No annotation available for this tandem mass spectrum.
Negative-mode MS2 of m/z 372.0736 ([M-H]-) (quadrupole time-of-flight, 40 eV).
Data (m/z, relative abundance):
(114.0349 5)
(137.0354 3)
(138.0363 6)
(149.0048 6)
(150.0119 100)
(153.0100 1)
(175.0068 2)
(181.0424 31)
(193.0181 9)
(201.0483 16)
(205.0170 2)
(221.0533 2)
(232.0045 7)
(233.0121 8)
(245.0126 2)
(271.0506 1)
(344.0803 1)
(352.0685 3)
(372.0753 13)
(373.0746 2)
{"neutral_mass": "373.0805", "precursor_ion": "C16H14ClF3N3O2-", "fragments": "233.0121 C11H6ClN2O2-, 232.0045 C11H5ClN2O2-, 201.0483 C8H7F2N2O2-, 138.0363 C7H5FNO-, 114.0349 C8H4N-", "formula": "C16H15ClF3N3O2", "rdbe": "9", "groups": "amide, lactam, benzene ring, indole, trifluoromethyl, aryl chloride", "smiles": "c1(C(=O)NC2CCCN(CC(F)(F)F)C2=O)cc2cc(Cl)ccc2[nH]1"}
